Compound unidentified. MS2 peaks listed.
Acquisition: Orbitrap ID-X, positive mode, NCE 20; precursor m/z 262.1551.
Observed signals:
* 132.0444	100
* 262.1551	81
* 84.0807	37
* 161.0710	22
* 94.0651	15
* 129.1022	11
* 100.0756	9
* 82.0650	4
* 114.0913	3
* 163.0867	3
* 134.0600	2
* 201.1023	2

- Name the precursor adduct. [M+H]+
- Molecular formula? C14H19N3O2
- Predicted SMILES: CN1CCC(O)(CNCc2cc3cnccc3o2)C1
